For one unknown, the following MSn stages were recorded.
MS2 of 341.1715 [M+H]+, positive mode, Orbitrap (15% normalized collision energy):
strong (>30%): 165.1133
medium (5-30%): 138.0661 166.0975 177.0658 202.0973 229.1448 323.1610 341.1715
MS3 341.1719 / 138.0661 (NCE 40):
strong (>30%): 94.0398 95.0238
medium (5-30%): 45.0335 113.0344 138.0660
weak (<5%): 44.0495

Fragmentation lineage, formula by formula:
C17H21N6O2+, minus C11H13N3O gives C6H8N3O+
formula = C17H20N6O2
smiles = c12[nH]ncc1cc(C)cc2C(=O)N(CC)CCNC(=O)c1ccn[nH]1
